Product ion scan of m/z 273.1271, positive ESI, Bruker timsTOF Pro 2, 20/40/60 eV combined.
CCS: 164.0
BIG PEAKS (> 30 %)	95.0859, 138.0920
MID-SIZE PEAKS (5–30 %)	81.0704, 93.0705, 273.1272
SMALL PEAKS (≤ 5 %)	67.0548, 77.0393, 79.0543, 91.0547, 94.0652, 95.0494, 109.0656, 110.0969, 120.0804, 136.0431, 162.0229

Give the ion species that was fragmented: [M+H]+
What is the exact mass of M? 272.1195
Formula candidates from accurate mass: C12H20N2O3S (+1.3 ppm), C13H21O4P (+7.6 ppm), C10H17FN6S (-7.8 ppm); 26 CHNOPSFCl formulas within 10 ppm
Which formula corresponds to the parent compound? C12H20N2O3S
Top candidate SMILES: C1CCC2(C1)CN(C(=O)N1CCS(=O)(=O)CC1)C2
